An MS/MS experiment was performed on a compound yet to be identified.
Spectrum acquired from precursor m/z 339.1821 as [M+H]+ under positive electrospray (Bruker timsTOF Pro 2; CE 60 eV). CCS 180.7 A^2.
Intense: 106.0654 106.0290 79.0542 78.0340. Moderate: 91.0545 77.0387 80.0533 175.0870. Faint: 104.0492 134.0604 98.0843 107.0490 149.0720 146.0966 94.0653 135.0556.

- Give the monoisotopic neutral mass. 338.1743
- What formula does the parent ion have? C19H23N4O2+
- What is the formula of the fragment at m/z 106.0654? C7H8N+
- Interpret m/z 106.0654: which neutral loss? C12H15N3O2
- What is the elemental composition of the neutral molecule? C19H22N4O2
- How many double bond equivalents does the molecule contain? 11
- What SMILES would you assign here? NC(=O)C(c1ccccc1)N1CCCN(C(=O)c2ccncc2)CC1
